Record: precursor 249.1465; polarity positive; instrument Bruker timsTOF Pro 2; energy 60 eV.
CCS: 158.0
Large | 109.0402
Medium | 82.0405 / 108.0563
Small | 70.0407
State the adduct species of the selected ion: [M+H]+
Formula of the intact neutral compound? C11H16N6O
Major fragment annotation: 109.0402 C5H5N2O+; 108.0563 C5H6N3+; 82.0405 C3H4N3+
What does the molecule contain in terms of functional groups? amide, pyrazole
What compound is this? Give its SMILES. Cc1cc(C(=O)NCc2ncnn2C(C)C)[nH]n1
